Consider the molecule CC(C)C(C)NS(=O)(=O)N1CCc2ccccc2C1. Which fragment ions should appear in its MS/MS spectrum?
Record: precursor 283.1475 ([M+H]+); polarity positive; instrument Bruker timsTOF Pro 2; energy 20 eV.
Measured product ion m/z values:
213.0703 100 C9H13N2O2S+
196.0433 62 C9H10NO2S+
132.0817 37 C9H10N+
283.1482 11 C14H23N2O2S+
134.0973 8 C9H12N+
105.0707 5 C8H9+
Ion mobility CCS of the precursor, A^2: 162.6
